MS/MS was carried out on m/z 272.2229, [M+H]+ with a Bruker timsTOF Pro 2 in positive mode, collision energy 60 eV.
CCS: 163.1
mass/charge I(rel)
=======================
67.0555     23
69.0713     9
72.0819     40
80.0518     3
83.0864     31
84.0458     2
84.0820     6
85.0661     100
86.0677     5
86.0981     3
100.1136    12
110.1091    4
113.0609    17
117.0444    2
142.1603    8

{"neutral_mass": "271.2147", "precursor_ion": "C15H30NO3+", "fragments": "142.1603 C9H20N+; 113.0609 C6H9O2+; 100.1136 C6H14N+; 85.0661 C5H9O+; 83.0864 C6H11+; 72.0819 C4H10N+; 69.0713 C5H9+; 67.0555 C5H7+", "formula": "C15H29NO3", "rdbe": "2", "groups": "amide; alcohol", "smiles": "CC(C)C(CO)C(NC(=O)C1CCCOC1)C(C)C"}
